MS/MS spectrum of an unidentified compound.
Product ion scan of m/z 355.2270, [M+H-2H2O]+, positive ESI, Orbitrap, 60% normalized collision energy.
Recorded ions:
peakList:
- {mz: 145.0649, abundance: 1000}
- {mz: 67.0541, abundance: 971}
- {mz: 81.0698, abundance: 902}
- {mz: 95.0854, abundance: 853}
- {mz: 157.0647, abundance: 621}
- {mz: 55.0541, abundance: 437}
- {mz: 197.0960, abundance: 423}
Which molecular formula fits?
C23H34O5
So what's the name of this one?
Treprostinil
Give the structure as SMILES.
CCCCCC(O)CCC1C(O)CC2Cc3c(cccc3OCC(=O)O)CC21
